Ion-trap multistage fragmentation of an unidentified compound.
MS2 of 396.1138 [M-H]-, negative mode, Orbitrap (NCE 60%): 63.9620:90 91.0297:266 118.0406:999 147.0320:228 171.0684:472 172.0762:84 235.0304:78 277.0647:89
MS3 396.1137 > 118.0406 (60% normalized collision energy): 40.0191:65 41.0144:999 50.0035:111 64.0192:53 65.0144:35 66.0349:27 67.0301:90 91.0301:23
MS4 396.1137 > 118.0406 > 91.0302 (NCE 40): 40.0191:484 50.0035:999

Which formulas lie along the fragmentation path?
C19H18N5O3S- -(C13H14N2O3S)-> C6H4N3- -(CHN)-> C5H3N2-
Formula: C19H19N5O3S
Smiles: C1CCc2cc(S(=O)(=O)NC(C)c3nnc4ccccn34)cc3c2N1C(=O)C3
